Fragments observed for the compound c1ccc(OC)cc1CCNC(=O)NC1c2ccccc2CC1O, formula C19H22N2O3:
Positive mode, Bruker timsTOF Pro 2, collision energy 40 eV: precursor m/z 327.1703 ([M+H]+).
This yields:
77.038 -> I=36 "C6H5+"
79.054 -> I=70 "C6H7+"
91.055 -> I=68 "C7H7+"
103.055 -> I=62 "C8H7+"
105.070 -> I=390 "C8H9+"
115.054 -> I=81 "C9H7+"
120.058 -> I=33 "C8H8O+"
133.065 -> I=999 "C9H9O+"
135.081 -> I=775 "C9H11O+"
178.086 -> I=43 "C10H12NO2+"
